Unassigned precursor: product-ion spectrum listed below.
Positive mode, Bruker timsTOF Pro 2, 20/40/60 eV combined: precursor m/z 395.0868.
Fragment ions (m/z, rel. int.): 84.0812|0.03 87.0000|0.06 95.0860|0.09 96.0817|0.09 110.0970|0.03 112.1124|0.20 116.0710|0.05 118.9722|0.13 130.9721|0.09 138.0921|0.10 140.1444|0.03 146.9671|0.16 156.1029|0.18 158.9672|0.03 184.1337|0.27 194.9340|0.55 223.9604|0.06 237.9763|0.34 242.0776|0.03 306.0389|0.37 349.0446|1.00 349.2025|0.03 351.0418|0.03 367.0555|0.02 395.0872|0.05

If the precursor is [M+H]+, then M = 395.0868 - 1.0073 = 394.0795 Da.
211 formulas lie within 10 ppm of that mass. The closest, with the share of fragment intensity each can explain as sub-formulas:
C14H21ClFN4O2PS 0.0 ppm, 99%
C10H20FN2O11P +1.6 ppm, 88%
C15H23ClN2O4S2 +1.9 ppm, 99%
Tied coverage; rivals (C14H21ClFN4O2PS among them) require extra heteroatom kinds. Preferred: C15H23ClN2O4S2, +1.9 ppm, RDBE 5.
Which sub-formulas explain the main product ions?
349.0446 C13H18ClN2O3S2+, loss of ethanol (C2H6O)
306.0389 C12H17ClNO2S2+, loss of C3H7NO2
237.9763 C7H9ClNO2S2+, loss of C8H15NO2
194.9340 C5H4ClO2S2+, loss of C10H20N2O2
184.1337 C10H18NO2+, loss of C5H6ClNO2S2
156.1029 C8H14NO2+, loss of C7H10ClNO2S2
138.0921 C8H12NO+, loss of C7H12ClNO3S2
118.9722 C4H4ClS+, loss of C11H20N2O4S
112.1124 C7H14N+, loss of C8H10ClNO4S2
Compound: CCOC(=O)N1CCC(C(C)NS(=O)(=O)c2cc(C)c(Cl)s2)CC1; Formula: C15H23ClN2O4S2
